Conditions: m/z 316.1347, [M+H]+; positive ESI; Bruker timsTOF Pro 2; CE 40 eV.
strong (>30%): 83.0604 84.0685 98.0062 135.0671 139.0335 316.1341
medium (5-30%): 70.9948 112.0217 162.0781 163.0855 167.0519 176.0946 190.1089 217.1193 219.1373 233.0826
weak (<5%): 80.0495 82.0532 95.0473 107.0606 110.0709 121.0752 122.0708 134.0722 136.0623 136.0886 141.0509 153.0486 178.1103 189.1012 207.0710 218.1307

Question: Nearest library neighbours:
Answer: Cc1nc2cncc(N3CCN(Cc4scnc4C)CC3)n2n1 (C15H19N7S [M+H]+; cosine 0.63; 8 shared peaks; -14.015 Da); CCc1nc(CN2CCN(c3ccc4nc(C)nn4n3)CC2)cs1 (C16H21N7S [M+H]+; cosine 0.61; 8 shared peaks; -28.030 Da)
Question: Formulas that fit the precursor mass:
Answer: C18H18FNO3 (+1.1 ppm), C15H19F2NO4 (-2.5 ppm), C14H17N7S (+2.6 ppm), C10H22FN3O5S (+3.2 ppm), C10H17N7O5 (-5.4 ppm); 43 CHNOPSFCl formulas within 10 ppm
Question: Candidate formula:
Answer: C14H17N7S
Question: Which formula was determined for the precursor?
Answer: C14H18N7S+
Question: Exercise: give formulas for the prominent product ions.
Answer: 135.0671 C6H7N4+; 98.0062 C4H4NS+; 84.0685 C4H8N2+
Question: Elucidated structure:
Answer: Cc1nnc2ccc(N3CCN(Cc4cscn4)CC3)nn12
